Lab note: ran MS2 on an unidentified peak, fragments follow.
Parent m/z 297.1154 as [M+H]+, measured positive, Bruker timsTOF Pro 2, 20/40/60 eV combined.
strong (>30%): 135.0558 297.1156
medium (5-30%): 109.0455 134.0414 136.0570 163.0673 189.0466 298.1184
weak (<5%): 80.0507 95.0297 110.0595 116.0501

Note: [M+H]+ assumed; M = 297.1154 - 1.0073 = 296.1081 Da.
Taking C16H13FN4O from the 35 candidates at 10 ppm (+2.6 ppm error, RDBE 12).
Candidate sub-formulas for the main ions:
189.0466 C10H6FN2O+, loss of C6H8N2
163.0673 C9H8FN2+, loss of C7H6N2O
135.0558 C7H7N2O+, loss of C9H7FN2
109.0455 C7H6F+, loss of C9H8N4O; fluorobenzyl
95.0297 C6H4F+, loss of C10H10N4O
Parts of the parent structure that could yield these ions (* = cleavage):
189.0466 *C(=O)c1ccn(-c2ccc(F)cc2)n1
163.0673 *c1ccn(-c2ccc(F)cc2)n1
135.0558 *C(=O)Nc1cncc(C)c1
95.0297 *c1ccc(F)cc1
Spectrum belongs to 1-(4-fluorophenyl)-N-(5-methylpyridin-3-yl)-1H-pyrazole-3-carboxamide (C16H13FN4O); structure given as n1c(C(=O)Nc2cncc(C)c2)ccn1-c1ccc(F)cc1.
